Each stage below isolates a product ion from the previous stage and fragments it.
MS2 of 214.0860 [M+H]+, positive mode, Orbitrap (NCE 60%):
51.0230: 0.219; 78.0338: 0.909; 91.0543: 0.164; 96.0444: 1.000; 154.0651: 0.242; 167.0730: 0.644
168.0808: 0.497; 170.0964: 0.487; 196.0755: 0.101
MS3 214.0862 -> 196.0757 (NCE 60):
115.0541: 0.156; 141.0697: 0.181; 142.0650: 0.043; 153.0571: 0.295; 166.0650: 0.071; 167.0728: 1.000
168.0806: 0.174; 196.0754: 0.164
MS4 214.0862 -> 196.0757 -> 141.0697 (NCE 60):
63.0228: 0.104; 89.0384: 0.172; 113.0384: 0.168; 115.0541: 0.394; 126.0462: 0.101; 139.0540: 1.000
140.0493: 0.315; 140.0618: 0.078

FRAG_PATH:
C13H12NO2+ -(H2O)-> C13H10NO+ -(C2HNO)-> C11H9+
- Top-ranked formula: C13H11NO2
- Any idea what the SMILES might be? Cc1c(C(=O)O)cccc1-c1ccccn1
